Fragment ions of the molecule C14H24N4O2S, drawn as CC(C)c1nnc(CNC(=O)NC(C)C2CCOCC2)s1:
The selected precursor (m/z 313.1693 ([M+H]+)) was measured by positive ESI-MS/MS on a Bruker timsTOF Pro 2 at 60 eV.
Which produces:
77.0394/7;
77.0427/2;
79.0540/7;
85.0100/4;
87.0022/7;
97.0102/2;
102.0368/3;
106.0665/3;
113.0413/3;
114.0255/12;
129.0491/100
